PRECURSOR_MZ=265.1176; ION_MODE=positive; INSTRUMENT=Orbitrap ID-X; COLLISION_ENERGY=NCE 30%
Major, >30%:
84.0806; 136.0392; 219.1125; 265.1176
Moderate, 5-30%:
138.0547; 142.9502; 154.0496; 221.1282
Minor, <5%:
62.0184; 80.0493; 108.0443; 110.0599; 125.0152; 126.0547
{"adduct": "[M+H]+", "formula": "C13H16N2O4", "neutral_losses": "CO2 (carbon dioxide) to 221.1282, CH2O2 (formic acid (or H2O + CO)) to 219.1125", "smiles": "Cn1ccc(C(=O)N2CCCCC2C(=O)O)cc1=O"}
